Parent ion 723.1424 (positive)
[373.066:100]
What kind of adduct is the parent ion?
[2M+Na]+
Candidate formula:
C16H18N2O3S2
Instrument:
Bruker timsTOF Pro 2
Collision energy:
20/40/60 eV combined
CCS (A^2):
252.9
